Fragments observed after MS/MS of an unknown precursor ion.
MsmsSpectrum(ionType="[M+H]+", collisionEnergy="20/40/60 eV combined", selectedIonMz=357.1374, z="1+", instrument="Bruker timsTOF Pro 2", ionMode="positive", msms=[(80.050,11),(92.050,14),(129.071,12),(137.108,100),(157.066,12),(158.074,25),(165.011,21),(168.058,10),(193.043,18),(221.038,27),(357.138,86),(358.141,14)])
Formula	C20H21ClN2O2
Groups	amide, benzene ring, pyridine, aryl chloride
Smiles	C1C(C(=O)N(CC)Cc2ccccn2)C12CCOc1ccc(Cl)cc12
